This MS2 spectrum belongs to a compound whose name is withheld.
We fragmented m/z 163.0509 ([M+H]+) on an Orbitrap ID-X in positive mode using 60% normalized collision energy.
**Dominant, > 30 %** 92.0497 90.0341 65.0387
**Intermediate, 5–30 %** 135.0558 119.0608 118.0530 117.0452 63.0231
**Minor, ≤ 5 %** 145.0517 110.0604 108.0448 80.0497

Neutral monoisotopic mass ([M+H]+): 163.0509 - 1.0073 = 162.0436 Da
For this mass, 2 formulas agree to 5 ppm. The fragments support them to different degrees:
C5H7FN2O3 -2.8 ppm, 45%
C8H6N2O2 +4.3 ppm, 97%
Preferred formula C8H6N2O2 -- +4.3 ppm, RDBE 7, strongest fragment support.
How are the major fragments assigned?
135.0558 C7H7N2O+, loss of carbon monoxide (CO)
119.0608 C7H7N2+, loss of carbon dioxide (CO2)
118.0530 C7H6N2+, loss of CHO2
117.0452 C7H5N2+, loss of formic acid (or H2O + CO) (CH2O2)
Annotated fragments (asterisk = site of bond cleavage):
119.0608 *c1cccc2[nH]ncc12
118.0530 *c1cccc2[nH]ncc12
117.0452 *c1cccc2[nH]ncc12
Best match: 1H-Indazole-4-carboxylic Acid (C8H6N2O2), SMILES O=C(O)c1cccc2[nH]ncc12
